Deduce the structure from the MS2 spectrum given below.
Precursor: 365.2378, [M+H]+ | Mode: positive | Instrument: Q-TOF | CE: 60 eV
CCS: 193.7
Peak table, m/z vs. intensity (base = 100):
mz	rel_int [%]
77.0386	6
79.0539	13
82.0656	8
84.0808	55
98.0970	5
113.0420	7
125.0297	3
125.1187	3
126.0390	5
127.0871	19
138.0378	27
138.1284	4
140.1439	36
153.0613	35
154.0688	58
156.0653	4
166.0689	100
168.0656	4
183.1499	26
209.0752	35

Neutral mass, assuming [M+H]+: 365.2378 - 1.0073 = 364.2305 Da.
With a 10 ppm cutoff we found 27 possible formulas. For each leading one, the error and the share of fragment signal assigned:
C16H33FN4O2S -0.8 ppm, 62%
C17H37N2O2PS -2.2 ppm, 60%
C19H32N4OS +2.3 ppm, 96%
C11H28N10O4 +2.8 ppm, 89%
C12H29FN10S +6.5 ppm, 79%
Best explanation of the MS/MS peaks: C19H32N4OS (+2.3 ppm, RDBE 6).
The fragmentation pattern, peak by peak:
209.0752 C10H13N2OS+, loss of C9H20N2
166.0689 C9H12NS+, loss of C10H21N3O
154.0688 C8H12NS+, loss of C11H21N3O
140.1439 C9H18N+, loss of C10H15N3OS
84.0808 C5H10N+, loss of C14H23N3OS; tetrahydropyridinium (piperidine type)
Annotated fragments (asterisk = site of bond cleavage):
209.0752 *C(=O)NCCc1nc2c(s1)CCCC2
166.0689 *CCc1nc2c(s1)CCCC2
154.0688 *Cc1nc2c(s1)CCCC2
140.1439 *C1CCN(CC(C)C)CC1
What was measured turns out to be CC(C)CN1CCC(NC(=O)NCCc2nc3c(s2)CCCC3)CC1, i.e. C19H32N4OS.
